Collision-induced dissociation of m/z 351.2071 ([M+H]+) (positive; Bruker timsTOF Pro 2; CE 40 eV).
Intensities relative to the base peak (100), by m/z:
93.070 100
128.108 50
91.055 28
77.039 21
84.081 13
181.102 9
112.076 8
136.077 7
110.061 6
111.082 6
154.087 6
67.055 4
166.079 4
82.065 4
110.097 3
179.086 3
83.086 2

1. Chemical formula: C22H26N2O2
2. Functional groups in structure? alcohol; urea; benzene ring; piperidine; pyrrolidine
3. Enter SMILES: O=C(NCCc1cccc(-c2ccccc2)c1)N1C2CCC1CC(O)C2
